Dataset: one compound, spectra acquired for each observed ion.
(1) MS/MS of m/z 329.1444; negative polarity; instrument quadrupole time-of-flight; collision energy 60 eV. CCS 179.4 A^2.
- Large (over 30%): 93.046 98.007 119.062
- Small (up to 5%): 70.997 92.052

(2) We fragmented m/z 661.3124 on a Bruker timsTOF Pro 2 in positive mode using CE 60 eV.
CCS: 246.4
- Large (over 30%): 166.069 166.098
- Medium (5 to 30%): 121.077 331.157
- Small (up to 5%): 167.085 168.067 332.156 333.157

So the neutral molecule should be 330.1517 from 329.1444 as [M-H]-, 330.1526 from 661.3124 as [2M+H]+.
Formula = C17H22N4OS
Fragments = from the [2M+H]+ precursor, 331.157 C17H23N4OS+; 166.098 C8H12N3O+; 166.069 C9H12NS+; 121.077 C7H9N2+
Smiles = Cc1csc(C2(NC(=O)C3CCc4[nH]cnc4C3)CCCC2)n1
